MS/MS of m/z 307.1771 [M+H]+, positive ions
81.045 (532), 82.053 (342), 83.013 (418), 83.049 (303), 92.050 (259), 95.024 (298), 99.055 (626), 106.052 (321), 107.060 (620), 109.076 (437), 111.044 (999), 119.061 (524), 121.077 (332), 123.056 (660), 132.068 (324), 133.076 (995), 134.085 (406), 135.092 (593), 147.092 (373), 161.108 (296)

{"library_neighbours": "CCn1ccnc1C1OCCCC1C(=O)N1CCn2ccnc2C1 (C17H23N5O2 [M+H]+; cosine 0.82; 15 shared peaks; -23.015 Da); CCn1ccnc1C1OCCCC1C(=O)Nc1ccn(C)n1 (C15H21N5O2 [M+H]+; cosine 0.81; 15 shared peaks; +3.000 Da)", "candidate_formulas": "C12H23FN4O4 (-1.7 ppm), C15H22N4O3 (+2.1 ppm), C13H19FN8 (-6.0 ppm), C14H26O7 (+6.4 ppm), C10H20F2N8O (-9.8 ppm); 15 CHNOPSFCl formulas within 10 ppm", "formula": "C15H22N4O3", "precursor_ion": "C15H23N4O3+", "smiles": "CCn1ccnc1C1OCCCC1C(=O)N1CCNC(=O)C1", "instrument": "Bruker timsTOF Pro 2", "collision_energy": "60 eV", "ccs": "166.8"}
